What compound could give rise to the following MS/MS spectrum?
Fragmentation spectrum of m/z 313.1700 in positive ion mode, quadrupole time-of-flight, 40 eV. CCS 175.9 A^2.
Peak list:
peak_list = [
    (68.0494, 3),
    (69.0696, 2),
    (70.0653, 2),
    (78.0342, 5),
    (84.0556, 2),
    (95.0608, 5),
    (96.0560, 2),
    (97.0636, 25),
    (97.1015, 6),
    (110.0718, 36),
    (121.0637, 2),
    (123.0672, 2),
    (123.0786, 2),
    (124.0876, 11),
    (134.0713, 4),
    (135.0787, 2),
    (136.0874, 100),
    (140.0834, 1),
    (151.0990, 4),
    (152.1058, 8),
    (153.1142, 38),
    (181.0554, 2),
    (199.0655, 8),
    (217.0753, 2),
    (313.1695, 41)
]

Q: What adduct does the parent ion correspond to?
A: [M+H]+
Q: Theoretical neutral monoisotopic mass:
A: 312.1620
Q: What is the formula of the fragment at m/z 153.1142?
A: C7H13N4+
Q: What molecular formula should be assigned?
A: C14H24N4O2S
Q: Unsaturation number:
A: 5
Q: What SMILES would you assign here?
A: C1CCCCC1CS(=O)(=O)NC1CCc2nnc(C)n2C1
